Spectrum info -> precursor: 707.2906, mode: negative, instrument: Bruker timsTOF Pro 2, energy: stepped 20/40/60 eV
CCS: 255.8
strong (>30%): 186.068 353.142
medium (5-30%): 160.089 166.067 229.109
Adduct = [2M-H]-
Neutral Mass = 354.1492
Formula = C19H19FN4O2
Fragments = 353.142 C19H18FN4O2-; 186.068 C10H8N3O-; 160.089 C9H10N3-
Groups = urea; benzene ring; imidazole; aryl fluoride
Smiles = Cc1cccc2[nH]c(CNC(=O)N3CCOc4cc(F)ccc4C3)nc12
